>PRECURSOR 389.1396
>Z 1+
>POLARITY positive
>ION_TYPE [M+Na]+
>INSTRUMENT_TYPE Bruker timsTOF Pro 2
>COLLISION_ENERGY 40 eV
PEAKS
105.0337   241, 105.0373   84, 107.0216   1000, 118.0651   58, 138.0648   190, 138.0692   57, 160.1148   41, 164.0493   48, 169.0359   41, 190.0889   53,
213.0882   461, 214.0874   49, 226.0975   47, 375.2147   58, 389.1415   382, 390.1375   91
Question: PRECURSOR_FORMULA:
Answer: C20H19FN4NaO2+
Question: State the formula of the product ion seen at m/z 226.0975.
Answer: C13H12N3O+
Question: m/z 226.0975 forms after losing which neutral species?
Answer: C7H7FNNaO
Question: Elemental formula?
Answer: C20H19FN4O2
Question: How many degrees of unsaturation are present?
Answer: 13
Question: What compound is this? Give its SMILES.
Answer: C1CN(Cc2ccccc2NCc2ncc(-c3cccc(F)c3)o2)C(=O)N1
